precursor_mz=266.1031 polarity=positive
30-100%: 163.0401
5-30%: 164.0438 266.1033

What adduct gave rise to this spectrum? [M+H]+. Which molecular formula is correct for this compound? C13H15NO5. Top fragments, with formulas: 163.0401 C9H7O3+. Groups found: carboxylic acid, amide, benzene ring. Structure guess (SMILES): O=C(O)CCCNC(=O)c1cccc2c1OCCO2. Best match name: 4-[(2,3-dihydro-1,4-benzodioxin-5-yl)formamido]butanoic acid. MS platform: Bruker timsTOF Pro 2. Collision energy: 20 eV. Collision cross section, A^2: 155.5.
